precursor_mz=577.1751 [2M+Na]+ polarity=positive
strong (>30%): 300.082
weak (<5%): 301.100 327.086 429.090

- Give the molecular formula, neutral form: C12H14F3NO3
- What's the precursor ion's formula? C24H28F6N2NaO6+
- Which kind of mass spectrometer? Bruker timsTOF Pro 2
- CE: stepped 20/40 eV
- Collision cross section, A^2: 237.4
